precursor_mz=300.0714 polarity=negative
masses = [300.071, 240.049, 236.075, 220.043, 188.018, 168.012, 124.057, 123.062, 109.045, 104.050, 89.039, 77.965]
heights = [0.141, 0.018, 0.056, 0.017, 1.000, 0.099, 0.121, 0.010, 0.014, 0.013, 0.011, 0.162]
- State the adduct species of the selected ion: [M-H]-
- Formula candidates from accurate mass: C13H16FNO4S (+0.9 ppm), C10H17F2NO5S (-2.9 ppm), C7H20N5O2PS2 (-3.1 ppm), C8H17ClFN5O2S (+3.7 ppm), C13H17ClFN3S (-9.6 ppm); 44 CHNOPSFCl formulas within 10 ppm
- Anyone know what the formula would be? C13H16FNO4S
- Exercise: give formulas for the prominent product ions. 236.075 C12H14NO2S-; 188.018 C7H7FNO2S-; 168.012 C7H6NO2S-; 77.965 NO2S-
- If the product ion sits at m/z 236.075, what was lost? CHFO2
- Detected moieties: carboxylic acid; sulfonamide; benzene ring; aryl fluoride
- In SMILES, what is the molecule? Cc1ccc(F)c(S(=O)(=O)NC2(CC(=O)O)CCC2)c1
- Compound: 2-[1-(2-fluoro-5-methylbenzenesulfonamido)cyclobutyl]acetic acid
- MS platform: Bruker timsTOF Pro 2
- CE: stepped 20/40/60 eV
- CCS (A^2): 163.1
